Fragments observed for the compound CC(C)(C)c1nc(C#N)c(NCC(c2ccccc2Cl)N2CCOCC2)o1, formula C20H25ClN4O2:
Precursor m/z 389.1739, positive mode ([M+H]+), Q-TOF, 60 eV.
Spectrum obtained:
strong (>30%): 162.011 [C9H5ClN+] 155.061 88.076 [C4H10NO+] 149.016 [C9H6Cl+] 140.050 141.058 [C10H7N+]
medium (5-30%): 137.016 [C8H6Cl+] 164.027 [C9H7ClN+] 125.016 [C7H6Cl+] 180.022 [C9H7ClNO+] 192.022 [C10H7ClNO+] 286.076 [C15H13ClN3O+] 117.058 [C8H7N+] 145.053 184.064 128.050 [C9H6N+]
CCS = 194.7
